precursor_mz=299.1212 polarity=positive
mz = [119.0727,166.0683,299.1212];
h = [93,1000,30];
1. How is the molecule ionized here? [M+H-H2O]+
2. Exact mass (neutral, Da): 316.1245
3. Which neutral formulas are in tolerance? C17H20N2O2S (-0.2 ppm), C11H19F3N2O5 (-0.4 ppm), C16H22ClFO3 (+1.1 ppm), C11H26Cl2N4S (-3.3 ppm); 25 CHNOPSFCl formulas within 5 ppm
4. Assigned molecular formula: C17H20N2O2S
5. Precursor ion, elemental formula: C17H19N2OS+
6. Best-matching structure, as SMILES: c1cc(C(O)CNC(=O)Nc2ccccc2C)ccc1SC
7. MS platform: Orbitrap ID-X
8. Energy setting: NCE 20
